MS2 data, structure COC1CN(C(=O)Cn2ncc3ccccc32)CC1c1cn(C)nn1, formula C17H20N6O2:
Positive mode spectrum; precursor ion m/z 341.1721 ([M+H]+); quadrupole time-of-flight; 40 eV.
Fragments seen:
0-5%: 77.0390 [C6H5+] / 108.0682 [C6H8N2+] / 183.1240 [C8H15N4O+]
5-30%: 94.0657 [C6H8N+] / 103.0546 / 104.0496 [C7H6N+] / 107.0619 [C6H7N2+] / 121.0762 [C7H9N2+] / 122.0836 [C7H10N2+] / 126.0918 [C7H12NO+] / 135.0921
30-100%: 131.0607 [C8H7N2+]
CCS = 178.5
